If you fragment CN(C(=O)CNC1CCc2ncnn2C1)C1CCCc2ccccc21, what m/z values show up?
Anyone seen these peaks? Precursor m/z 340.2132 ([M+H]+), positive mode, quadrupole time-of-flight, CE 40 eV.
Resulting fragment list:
91.0547 (134), 96.0563 (26), 116.0625 (29), 122.0716 (268), 127.0871 (39), 129.0701 (34), 131.0859 (999), 151.0982 (113), 210.1354 (51)
